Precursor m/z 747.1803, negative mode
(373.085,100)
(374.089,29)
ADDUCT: [2M-H]-
FORMULA: C18H18N2O5S
INSTRUMENT: Bruker timsTOF Pro 2
COLLISION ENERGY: 20 eV
CCS: 251.3
